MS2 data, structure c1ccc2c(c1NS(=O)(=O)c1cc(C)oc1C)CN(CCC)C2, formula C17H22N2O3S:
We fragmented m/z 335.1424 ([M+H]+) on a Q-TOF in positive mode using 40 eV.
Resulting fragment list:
106.066:3[C7H8N+] 118.066:5[C8H8N+] 119.074:17[C8H9N+] 132.069:3[C8H8N2+] 133.077:100[C8H9N2+] 147.092:6[C9H11N2+] 171.105:4 176.132:32[C11H16N2+] 197.085:4 214.124:2
Ion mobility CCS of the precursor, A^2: 180.4
